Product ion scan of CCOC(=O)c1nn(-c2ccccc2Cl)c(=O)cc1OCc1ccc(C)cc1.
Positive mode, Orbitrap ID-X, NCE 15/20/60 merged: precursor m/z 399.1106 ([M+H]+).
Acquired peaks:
strong (>30%): 105.0695 295.0480
medium (5-30%): 79.0538 221.0112
weak (<5%): 166.0052 239.0218 267.0168 399.1100
